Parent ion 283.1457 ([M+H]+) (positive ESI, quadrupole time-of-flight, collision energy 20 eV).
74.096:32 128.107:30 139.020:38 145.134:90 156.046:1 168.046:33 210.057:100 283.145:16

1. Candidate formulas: C14H19FN2O3 (+1.6 ppm), C9H20ClFN6O (+4.6 ppm), C13H24ClFO3 (-4.9 ppm), C12H19ClN6 (+8.7 ppm); 23 CHNOPSFCl formulas within 10 ppm
2. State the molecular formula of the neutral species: C14H19FN2O3
3. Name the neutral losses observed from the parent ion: C4H11N (diethylamine) to 210.057
4. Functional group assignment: amide; phenol; benzene ring; aryl fluoride
5. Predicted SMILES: CCN(CC)C(=O)CCNC(=O)c1ccc(F)cc1O
